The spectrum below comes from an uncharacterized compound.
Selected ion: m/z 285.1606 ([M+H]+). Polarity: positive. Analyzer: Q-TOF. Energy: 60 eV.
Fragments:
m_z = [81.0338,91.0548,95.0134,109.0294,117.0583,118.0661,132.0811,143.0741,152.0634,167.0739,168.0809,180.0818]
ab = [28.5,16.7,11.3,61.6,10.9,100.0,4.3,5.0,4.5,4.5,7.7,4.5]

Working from [M+H]+: M = 285.1606 - 1.0073 = 284.1533 Da.
Mass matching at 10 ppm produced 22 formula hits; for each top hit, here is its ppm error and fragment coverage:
C14H21FN2O3 -1.0 ppm, 90%
C17H20N2O2 +3.0 ppm, 100%
C12H21ClN6 +6.0 ppm, 90%
Peak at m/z 180.0818: consistent with C13H10N+ from C17H20N2O2, impossible for C12H21ClN6.
Fragment-based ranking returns C17H20N2O2; error = +3.0 ppm, RDBE = 9.
Top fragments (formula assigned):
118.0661 C8H8N+, loss of C9H13NO2
109.0294 C6H5O2+, loss of C11H16N2
95.0134 C5H3O2+, loss of C12H18N2
91.0548 C7H7+, loss of C10H14N2O2; benzyl/tropylium
81.0338 C5H5O+, loss of C12H16N2O
Substructure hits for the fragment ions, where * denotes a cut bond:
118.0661 *C1Cc2ccccc2N1*
109.0294 *Cc1occc1C(*)=O
95.0134 *C(=O)c1ccoc1*
91.0548 *Cc1ccccc1*
Verdict: N-ethyl-2-[(2-methyl-2,3-dihydro-1H-indol-1-yl)methyl]furan-3-carboxamide, formula C17H20N2O2, SMILES CCNC(=O)c1ccoc1CN1c2ccccc2CC1C.
